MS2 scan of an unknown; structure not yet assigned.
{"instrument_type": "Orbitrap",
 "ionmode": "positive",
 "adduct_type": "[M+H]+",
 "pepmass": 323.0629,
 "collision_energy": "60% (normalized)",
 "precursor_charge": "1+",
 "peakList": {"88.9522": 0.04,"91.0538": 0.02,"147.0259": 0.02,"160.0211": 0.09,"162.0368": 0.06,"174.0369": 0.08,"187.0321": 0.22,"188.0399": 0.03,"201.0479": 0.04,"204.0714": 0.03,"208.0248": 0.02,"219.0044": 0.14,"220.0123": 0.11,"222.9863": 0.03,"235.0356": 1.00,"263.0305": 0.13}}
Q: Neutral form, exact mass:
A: 322.0558
Q: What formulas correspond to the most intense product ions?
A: 263.0305 C12H11N2OS2+, 235.0356 C11H11N2S2+, 220.0123 C10H8N2S2+, 219.0044 C10H7N2S2+, 187.0321 C10H7N2S+, 174.0369 C10H8NS+
Q: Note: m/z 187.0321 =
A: C10H7N2S+
Q: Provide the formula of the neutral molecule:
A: C13H14N4O2S2
Q: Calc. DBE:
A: 9
Q: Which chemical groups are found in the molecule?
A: amide; urea; thioether; thiophene; pyrimidine
Q: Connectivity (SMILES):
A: NC(=O)NC(=O)CSc1ncnc2sc3c(c12)CCCC3
